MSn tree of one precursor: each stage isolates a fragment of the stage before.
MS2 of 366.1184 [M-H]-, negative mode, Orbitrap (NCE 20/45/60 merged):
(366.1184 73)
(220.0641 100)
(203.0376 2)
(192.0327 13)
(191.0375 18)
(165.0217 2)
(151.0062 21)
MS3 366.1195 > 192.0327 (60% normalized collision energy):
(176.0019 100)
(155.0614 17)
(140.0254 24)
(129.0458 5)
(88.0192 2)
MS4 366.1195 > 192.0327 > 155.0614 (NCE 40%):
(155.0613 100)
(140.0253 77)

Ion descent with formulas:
C18H19ClF2N3O- -(C9H12F2O)-> C9H7ClN3-
{"formula": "C18H20ClF2N3O", "smiles": "c1(Cl)ccc2nc(C3CCCN3C(=O)C3CCC(F)(F)CC3)[nH]c2c1"}
